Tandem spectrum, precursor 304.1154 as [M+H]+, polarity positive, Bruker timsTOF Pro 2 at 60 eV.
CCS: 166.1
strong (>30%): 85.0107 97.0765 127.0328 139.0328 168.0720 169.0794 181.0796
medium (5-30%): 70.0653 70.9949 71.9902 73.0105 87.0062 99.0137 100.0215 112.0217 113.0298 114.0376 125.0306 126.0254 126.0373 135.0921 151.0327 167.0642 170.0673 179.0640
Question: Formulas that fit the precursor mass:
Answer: C14H16F3NO3 (-0.3 ppm), C10H15F2N7S (+1.2 ppm), C12H21N3O2S2 (+2.0 ppm), C14H22ClNO2S (+7.1 ppm), C14H19F2NO2S (-7.7 ppm); 41 CHNOPSFCl formulas within 10 ppm
Question: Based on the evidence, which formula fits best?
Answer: C12H21N3O2S2
Question: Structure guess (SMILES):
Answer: S(=O)(=O)(CCC)NCCc1csc(N2CCCC2)n1
